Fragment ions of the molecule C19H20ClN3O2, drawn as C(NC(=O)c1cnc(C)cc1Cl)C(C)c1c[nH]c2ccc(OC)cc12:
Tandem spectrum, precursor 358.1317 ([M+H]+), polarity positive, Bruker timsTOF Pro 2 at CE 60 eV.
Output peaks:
mz | Abund [%]
188.1071 | 18
173.0841 | 100
172.0761 | 27
160.0759 | 38
158.0604 | 56
157.0886 | 29
156.0814 | 21
154.0057 | 27
147.0683 | 59
146.0615 | 18
145.0889 | 56
145.0538 | 17
144.0811 | 50
132.0449 | 79
130.0655 | 47
128.0263 | 36
126.0109 | 60
117.0576 | 19
104.0502 | 17
98.9997 | 33
